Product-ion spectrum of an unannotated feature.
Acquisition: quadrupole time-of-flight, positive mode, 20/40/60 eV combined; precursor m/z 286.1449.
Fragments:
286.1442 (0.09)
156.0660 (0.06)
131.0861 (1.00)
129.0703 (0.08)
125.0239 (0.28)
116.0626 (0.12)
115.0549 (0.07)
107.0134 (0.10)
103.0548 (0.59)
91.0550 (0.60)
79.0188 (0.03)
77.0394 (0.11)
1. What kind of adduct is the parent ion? [M+H]+
2. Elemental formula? C17H19NO3
3. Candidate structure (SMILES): c1oc(CN(C)CC2(c3ccccc3)CC2)cc1C(=O)O
4. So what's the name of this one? 5-({methyl[(1-phenylcyclopropyl)methyl]amino}methyl)furan-3-carboxylic acid
